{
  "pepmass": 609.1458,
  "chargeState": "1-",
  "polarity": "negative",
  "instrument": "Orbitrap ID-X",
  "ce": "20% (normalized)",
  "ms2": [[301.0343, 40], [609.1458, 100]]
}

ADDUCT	[M-H]-
CANDIDATE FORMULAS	C27H30O16 (-0.5 ppm), C20H35ClF3N6O4PS2 (-1.4 ppm), C25H23FN10O6S (+3.9 ppm); 503 CHNOPSFCl formulas within 5 ppm
FORMULA	C27H30O16
CLASS	Phenylpropanoids and polyketides > Flavonoids > Flavonoid glycosides
SMILES	CC1OC(OCC2OC(Oc3c(-c4ccc(O)c(O)c4)oc4cc(O)cc(O)c4c3=O)C(O)C(O)C2O)C(O)C(O)C1O
